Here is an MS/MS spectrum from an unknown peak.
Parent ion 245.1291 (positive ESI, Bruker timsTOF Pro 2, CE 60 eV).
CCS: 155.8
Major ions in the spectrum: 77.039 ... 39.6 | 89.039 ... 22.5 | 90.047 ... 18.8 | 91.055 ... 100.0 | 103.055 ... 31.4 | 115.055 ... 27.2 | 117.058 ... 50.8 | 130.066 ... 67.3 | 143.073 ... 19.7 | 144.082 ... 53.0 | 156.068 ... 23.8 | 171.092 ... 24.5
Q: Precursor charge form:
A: [M+H]+
Q: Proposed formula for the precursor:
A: C14H17N2O2+
Q: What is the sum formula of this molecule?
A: C14H16N2O2
Q: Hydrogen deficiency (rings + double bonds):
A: 8
Q: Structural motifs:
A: carboxylic acid, benzene ring, pyrazole
Q: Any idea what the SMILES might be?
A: CCCc1c(C(=O)O)cnn1-c1ccc(C)cc1
